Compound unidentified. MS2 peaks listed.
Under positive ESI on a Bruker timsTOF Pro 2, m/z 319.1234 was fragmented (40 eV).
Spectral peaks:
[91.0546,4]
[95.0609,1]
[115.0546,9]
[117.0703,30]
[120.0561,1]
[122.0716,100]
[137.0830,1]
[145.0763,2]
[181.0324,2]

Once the [M+H]+ adduct is accounted for, M = 319.1234 - 1.0073 = 318.1161 Da.
Candidates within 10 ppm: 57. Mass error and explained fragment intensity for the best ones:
C10H13F3N8O -1.0 ppm, 100%
C20H15FN2O -2.3 ppm, 100%
C13H12F2N8 +2.6 ppm, 100%
C15H18N4O2S +3.4 ppm, 100%
In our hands C15H18N4O2S and C13H12F2N8 covered the product ions equally; we went with C15H18N4O2S (+3.4 ppm, RDBE 9).
With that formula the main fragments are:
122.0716 C6H8N3+, loss of C9H11NO2S
117.0703 C9H9+, loss of C6H10N4O2S
115.0546 C9H7+, loss of C6H12N4O2S
91.0546 C7H7+, loss of C8H12N4O2S; benzyl/tropylium
Substructures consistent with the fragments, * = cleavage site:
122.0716 *C1CCCn2ncnc21
117.0703 *c1ccc2c(c1)CCC2
115.0546 *c1ccc2c(c1)CCC2
Identity: N-{5H,6H,7H,8H-[1,2,4]triazolo[1,5-a]pyridin-8-yl}-2,3-dihydro-1H-indene-5-sulfonamide, C15H18N4O2S, structure O=S(=O)(NC1CCCn2ncnc21)c1ccc2c(c1)CCC2.
Stereoisomers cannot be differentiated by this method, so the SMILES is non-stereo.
